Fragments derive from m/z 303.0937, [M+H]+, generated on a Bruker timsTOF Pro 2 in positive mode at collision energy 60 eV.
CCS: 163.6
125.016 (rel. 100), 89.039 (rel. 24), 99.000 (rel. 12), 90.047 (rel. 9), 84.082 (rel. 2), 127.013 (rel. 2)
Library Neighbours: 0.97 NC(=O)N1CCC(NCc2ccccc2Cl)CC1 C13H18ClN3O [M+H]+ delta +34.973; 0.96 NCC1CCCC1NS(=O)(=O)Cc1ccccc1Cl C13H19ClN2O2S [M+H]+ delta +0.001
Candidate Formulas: C13H19ClN2O2S (+2.8 ppm), C18H16ClFO (-3.1 ppm), C9H17F3N4S2 (+5.8 ppm), C10H23ClN2O2S2 (-8.4 ppm), C9H15N6O4P (-9.3 ppm); 55 CHNOPSFCl formulas within 10 ppm
Formula: C13H19ClN2O2S
Name: 1-(2-chlorophenyl)-N-methyl-N-(piperidin-4-yl)methanesulfonamide
Smiles: CN(C1CCNCC1)S(=O)(=O)Cc1ccccc1Cl
